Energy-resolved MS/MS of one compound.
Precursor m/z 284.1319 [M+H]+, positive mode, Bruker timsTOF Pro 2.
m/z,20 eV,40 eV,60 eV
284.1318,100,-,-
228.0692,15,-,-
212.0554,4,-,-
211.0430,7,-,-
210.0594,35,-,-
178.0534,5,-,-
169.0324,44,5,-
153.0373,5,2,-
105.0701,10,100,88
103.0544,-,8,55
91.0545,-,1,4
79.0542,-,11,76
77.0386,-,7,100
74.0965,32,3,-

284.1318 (C14H22NO3S+) is most intense at low collision energy but is overtaken by 77.0386 (C6H5+) at high collision energy.
Can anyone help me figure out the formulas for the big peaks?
228.0692 C10H14NO3S+; 210.0594 C10H12NO2S+; 169.0324 C8H9O2S+; 105.0701 C8H9+; 103.0544 C8H7+; 77.0386 C6H5+; 74.0965 C4H12N+
What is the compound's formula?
C14H21NO3S
Putative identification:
2-(3,4-dimethylbenzenesulfonyl)-N-(2-methylpropyl)acetamide
Report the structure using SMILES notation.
Cc1ccc(S(=O)(=O)CC(=O)NCC(C)C)cc1C
